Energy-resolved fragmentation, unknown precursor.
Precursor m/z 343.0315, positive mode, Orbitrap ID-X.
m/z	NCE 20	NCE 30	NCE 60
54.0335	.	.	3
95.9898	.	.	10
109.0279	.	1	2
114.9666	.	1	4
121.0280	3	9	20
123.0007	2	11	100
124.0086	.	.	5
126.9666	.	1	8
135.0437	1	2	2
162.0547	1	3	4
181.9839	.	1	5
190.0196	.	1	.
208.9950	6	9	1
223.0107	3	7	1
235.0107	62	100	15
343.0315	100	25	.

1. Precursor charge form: [M+H]+
2. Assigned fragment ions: 235.0107 C9H7N4S2+; 121.0280 C7H5O2+
3. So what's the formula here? C15H10N4O2S2
4. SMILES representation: c1csc(-c2nn3c(C4COc5ccccc5O4)nnc3s2)c1
